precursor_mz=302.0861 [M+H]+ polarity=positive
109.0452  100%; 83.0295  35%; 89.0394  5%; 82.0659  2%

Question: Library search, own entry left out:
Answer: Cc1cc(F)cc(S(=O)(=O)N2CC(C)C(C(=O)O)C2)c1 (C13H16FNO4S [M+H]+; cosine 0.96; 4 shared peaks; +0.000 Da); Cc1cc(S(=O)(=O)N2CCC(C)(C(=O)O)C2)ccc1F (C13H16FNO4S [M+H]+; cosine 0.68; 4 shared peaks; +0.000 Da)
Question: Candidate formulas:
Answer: C13H16FNO4S (+1.4 ppm), C16H13ClFN3 (+2.1 ppm), C9H15F3N3O3P (-4.9 ppm), C11H13F2N5OS (-6.9 ppm); 44 CHNOPSFCl formulas within 10 ppm
Question: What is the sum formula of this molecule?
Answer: C13H16FNO4S
Question: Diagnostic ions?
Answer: 109.0452 = fluorobenzyl
Question: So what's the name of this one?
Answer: (3R)-1-(3-fluoro-5-methylbenzenesulfonyl)piperidine-3-carboxylic acid
Question: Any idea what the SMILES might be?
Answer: Cc1cc(F)cc(S(=O)(=O)N2CCCC(C(=O)O)C2)c1
Question: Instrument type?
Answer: Bruker timsTOF Pro 2
Question: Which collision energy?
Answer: 60 eV
Question: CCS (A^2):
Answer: 160.7
